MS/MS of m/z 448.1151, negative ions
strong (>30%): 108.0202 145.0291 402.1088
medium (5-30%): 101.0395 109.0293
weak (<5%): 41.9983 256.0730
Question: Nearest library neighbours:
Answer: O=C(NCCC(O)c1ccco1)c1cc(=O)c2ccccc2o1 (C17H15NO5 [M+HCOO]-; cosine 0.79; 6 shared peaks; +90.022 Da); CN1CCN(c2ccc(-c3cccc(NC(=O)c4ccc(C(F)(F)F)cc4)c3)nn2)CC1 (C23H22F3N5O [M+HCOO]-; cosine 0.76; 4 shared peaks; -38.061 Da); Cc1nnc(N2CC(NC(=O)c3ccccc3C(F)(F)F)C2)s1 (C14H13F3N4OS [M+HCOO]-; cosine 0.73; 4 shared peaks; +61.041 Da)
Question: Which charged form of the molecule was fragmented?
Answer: [M+HCOO]-
Question: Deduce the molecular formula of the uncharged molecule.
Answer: C22H17N3O5
Question: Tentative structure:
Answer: O=C(Nc1cnn(CC2COc3ccccc3O2)c1)c1cc(=O)c2ccccc2o1
Question: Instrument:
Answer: Orbitrap ID-X, MSn scans merged into one pseudo-MS2
Question: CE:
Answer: stepped or merged NCE 20/30/40/60
